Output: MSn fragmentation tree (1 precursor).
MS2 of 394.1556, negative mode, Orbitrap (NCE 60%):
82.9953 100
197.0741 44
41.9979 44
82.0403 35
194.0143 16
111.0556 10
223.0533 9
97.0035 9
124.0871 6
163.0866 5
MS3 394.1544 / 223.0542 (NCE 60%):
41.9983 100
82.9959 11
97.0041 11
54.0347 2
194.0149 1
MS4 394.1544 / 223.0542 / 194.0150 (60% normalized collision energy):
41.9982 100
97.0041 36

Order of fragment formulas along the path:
C17H24N5O4S-, minus C7H13N3O2 gives C10H11N2O2S-, minus C2H5 gives C8H6N2O2S-
Q: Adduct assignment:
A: [M+HCOO]-
Q: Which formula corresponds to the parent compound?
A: C16H23N5O2S
Q: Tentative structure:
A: CCCn1nccc1NC(=O)NC(CC)C(=O)NCc1cccs1
